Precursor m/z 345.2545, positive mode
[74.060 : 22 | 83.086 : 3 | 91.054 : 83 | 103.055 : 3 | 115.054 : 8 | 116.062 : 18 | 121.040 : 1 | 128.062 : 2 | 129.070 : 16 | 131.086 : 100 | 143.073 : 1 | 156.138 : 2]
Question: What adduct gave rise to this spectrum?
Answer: [M+H]+
Question: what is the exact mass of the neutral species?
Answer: 344.2464
Question: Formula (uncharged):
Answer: C21H32N2O2
Question: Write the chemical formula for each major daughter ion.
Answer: 131.086 C10H11+; 129.070 C10H9+; 116.062 C9H8+; 91.054 C7H7+; 74.060 C3H8NO+
Question: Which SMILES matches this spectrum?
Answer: CC1CCC(N(CCO)CC(=O)N(C)C2CCCc3ccccc32)C1
Question: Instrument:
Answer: Bruker timsTOF Pro 2
Question: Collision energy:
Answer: 60 eV
Question: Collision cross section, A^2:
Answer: 186.0
